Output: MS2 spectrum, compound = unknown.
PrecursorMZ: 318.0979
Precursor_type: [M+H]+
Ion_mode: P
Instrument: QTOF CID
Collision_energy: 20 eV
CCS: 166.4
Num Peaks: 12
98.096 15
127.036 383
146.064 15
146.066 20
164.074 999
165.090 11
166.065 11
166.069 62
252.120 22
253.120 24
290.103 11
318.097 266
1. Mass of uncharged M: 317.0897
2. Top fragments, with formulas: 164.074 C6H14NO2S+; 127.036 C7H5F2+
3. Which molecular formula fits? C14H17F2NO3S
4. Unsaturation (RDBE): 6
5. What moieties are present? amide, sulfone, benzene ring, aryl fluoride
6. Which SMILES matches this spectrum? CC1(C)CN(C(=O)Cc2cc(F)ccc2F)CCS1(=O)=O
